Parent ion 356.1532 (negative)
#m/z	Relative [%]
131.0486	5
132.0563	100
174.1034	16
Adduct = [M+Cl]-
Candidate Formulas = C20H23N3O (-1.0 ppm), C12H25ClFN7 (-1.9 ppm), C15H23F4N3 (+3.1 ppm); 8 CHNOPSFCl formulas within 5 ppm
Formula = C20H23N3O
Precursor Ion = C20H23ClN3O-
Smiles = C=CCc1cccc(CNc2nc3ccccc3n2CCC)c1O
Instrument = Orbitrap ID-X
Collision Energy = NCE 60
